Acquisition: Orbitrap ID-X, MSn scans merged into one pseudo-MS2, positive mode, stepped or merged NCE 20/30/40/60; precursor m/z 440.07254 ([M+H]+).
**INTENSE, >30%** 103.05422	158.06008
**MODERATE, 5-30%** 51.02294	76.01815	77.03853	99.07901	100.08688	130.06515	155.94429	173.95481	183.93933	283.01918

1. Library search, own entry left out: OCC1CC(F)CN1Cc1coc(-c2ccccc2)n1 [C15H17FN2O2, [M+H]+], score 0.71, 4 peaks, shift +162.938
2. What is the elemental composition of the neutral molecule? C20H18BrN5O2
3. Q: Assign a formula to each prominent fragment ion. 283.01918 C10H12BrN4O+, 183.93933 C6H3BrNO+, 155.94429 C5H3BrN+, 130.06515 C9H8N+, 99.07901 C4H9N3+
4. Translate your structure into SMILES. Cc1ccc2[nH]c(-c3nc(CCN(C)C(=O)c4cncc(Br)c4)no3)cc2c1
5. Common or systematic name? 5-BROMO-N-METHYL-N-{2-[5-(5-METHYL-1H-INDOL-2-YL)-1,2,4-OXADIAZOL-3-YL]ETHYL}PYRIDINE-3-CARBOXAMIDE
